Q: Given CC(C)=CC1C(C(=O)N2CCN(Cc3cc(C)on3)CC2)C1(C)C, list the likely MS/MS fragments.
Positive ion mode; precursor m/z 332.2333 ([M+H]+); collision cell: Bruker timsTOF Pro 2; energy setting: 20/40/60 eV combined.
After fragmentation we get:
[182.129, 1.000] = C9H16N3O+
[123.117, 0.805] = C9H15+
[151.112, 0.571] = C10H15O+
[81.070, 0.502] = C6H9+
[99.092, 0.363] = C5H11N2+
[332.234, 0.235] = C19H30N3O2+
[79.055, 0.132] = C6H7+
[95.086, 0.118] = C7H11+
[109.065, 0.091] = C7H9O+
[208.109, 0.070] = C10H14N3O2+
[93.070, 0.056] = C7H9+
[109.101, 0.052] = C8H13+
Ion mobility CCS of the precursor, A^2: 193.8
